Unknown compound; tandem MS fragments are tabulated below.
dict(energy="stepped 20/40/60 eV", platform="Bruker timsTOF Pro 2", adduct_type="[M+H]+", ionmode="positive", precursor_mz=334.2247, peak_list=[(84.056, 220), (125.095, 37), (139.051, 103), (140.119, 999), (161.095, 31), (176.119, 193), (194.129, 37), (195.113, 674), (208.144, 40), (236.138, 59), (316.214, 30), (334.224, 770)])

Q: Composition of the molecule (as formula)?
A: C17H27N5O2
Q: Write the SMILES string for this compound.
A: [nH]1nc(C(C)(C)C)cc1NC(=O)CCCc1nc(C(C)(C)C)no1
Q: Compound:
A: 4-(3-tert-butyl-1,2,4-oxadiazol-5-yl)-N-(3-tert-butyl-1H-pyrazol-5-yl)butanamide
